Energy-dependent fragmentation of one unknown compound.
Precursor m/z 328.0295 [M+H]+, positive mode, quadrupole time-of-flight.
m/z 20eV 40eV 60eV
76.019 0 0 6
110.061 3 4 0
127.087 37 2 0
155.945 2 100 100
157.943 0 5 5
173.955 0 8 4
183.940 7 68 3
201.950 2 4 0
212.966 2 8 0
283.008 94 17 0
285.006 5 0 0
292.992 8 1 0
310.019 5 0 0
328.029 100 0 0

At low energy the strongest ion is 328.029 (C12H15BrN3O3+), but at high energy 155.945 (C5H3BrN+) outgrows it.
From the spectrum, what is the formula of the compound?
C12H14BrN3O3
Report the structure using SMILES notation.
NC(=O)C1(O)CCCN(C(=O)c2ccc(Br)cn2)C1
Assigned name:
1-(5-bromopyridine-2-carbonyl)-3-hydroxypiperidine-3-carboxamide
